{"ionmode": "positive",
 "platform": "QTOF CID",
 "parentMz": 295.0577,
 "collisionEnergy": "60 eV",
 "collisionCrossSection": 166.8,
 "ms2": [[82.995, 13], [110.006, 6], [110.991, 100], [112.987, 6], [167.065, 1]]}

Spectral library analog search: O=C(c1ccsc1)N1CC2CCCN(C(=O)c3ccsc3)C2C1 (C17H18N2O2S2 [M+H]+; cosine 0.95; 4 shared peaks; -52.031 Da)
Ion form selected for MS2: [M+H]+
Candidate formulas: C15H9F3O3 (+0.2 ppm), C10H15FN2O3S2 (-1.3 ppm), C13H14N2O2S2 (+2.6 ppm), C8H6F4N6O2 (+5.4 ppm), C8H12FN4O5P (-8.5 ppm); 67 CHNOPSFCl formulas within 10 ppm
Neutral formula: C13H14N2O2S2
Peak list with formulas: 110.991 C5H3OS+, 110.006 C5H4NS+, 82.995 C4H3S+
Best-matching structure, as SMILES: C(C)(CNC(=O)c1cccs1)NC(=O)c1cccs1
